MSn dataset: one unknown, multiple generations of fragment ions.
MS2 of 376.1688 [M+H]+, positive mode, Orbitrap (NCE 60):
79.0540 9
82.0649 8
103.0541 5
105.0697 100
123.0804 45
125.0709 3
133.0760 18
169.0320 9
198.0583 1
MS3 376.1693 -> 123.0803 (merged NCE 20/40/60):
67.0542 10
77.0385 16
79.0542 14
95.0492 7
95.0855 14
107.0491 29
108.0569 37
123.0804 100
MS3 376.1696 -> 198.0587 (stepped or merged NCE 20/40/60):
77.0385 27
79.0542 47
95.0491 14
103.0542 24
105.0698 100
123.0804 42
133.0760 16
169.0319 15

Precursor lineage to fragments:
C19H26N3O3S+ -(C10H14N2O)-> C9H12NO2S+
So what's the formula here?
C19H25N3O3S
Deduced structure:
C1C(Oc2cc(C)nc(C)n2)CCCN1S(=O)(=O)c1cc(C)ccc1C
